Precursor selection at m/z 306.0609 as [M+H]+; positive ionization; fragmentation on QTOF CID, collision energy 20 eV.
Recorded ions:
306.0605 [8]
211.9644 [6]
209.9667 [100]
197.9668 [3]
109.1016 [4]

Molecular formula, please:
C14H16BrN3
Q: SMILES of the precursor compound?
C1CCCC2(C1)CCN2c1ncc(Br)cc1C#N
